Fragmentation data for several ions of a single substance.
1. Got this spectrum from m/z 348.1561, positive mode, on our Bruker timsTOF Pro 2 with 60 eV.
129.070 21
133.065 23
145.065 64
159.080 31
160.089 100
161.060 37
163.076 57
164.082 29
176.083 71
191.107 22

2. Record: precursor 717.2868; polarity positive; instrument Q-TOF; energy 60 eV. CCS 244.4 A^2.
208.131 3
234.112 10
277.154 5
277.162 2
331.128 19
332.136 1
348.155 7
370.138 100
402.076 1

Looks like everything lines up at 347.1488 from 348.1561 as [M+H]+, 347.1488 from 717.2868 as [2M+Na]+ neutral.
1. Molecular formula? C17H21N3O5
2. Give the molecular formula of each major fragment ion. from the [M+H]+ precursor, 164.082 C8H10N3O+, 163.076 C10H11O2+, 161.060 C10H9O2+, 159.080 C11H11O+, 145.065 C10H9O+
3. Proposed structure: COc1cc2c(cc1OC)CCN(C(=O)CC1NC(=O)NC1=O)CC2
